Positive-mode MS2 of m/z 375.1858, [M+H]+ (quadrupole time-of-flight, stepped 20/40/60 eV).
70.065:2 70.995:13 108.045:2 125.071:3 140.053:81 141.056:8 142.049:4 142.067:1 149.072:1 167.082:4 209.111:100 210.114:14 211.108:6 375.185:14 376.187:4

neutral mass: 374.1776
candidate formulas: C12H26N10S2 (+0.5 ppm), C16H27FN4O3S (-0.7 ppm), C19H26N4O2S (+2.3 ppm), C20H27N2O3P (+6.9 ppm); 78 CHNOPSFCl formulas within 10 ppm
formula: C19H26N4O2S
fragments: 209.111 C11H17N2S+; 167.082 C8H11N2O2+; 140.053 C7H10NS+
smiles: CC(=O)NCc1cc(OC2CCN(Cc3csc(C(C)C)n3)C2)ccn1
